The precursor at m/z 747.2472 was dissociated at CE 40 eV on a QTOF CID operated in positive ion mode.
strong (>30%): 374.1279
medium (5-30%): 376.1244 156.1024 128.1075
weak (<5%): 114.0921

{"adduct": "[2M+H]+", "formula": "C19H20ClN3O3", "name": "8-chloro-1-[2-(2,6-dimethylmorpholin-4-yl)-2-oxoethyl]-6-methyl-4-oxo-1,4-dihydroquinoline-3-carbonitrile", "smiles": "Cc1cc(Cl)c2c(c1)c(=O)c(C#N)cn2CC(=O)N1CC(C)OC(C)C1"}
